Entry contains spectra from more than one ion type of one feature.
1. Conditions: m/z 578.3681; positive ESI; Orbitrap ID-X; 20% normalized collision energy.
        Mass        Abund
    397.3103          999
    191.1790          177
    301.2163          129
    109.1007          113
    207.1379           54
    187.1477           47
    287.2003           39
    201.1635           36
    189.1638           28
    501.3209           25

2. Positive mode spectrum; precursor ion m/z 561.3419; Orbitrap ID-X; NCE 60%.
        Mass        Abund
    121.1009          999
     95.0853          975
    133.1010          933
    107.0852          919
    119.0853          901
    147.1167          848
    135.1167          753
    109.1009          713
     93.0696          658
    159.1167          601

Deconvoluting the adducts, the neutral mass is 560.3343 from 578.3681 as [M+NH4]+, 560.3346 from 561.3419 as [M+H]+.
1. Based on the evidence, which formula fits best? C32H48O8
2. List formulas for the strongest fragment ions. from the [M+H]+ precursor, 133.1010 C10H13+, 121.1009 C9H13+, 119.0853 C9H11+, 107.0852 C8H11+, 95.0853 C7H11+
3. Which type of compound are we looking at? Prenol lipids / Triterpenoids
4. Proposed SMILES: C12C(OC(C)=O)CC3C4(C)CCC(OC(=O)CC(=O)O)C(C)(C)C4CCC3(C)C1(C)CCC2C1(C)CCC(=O)O1
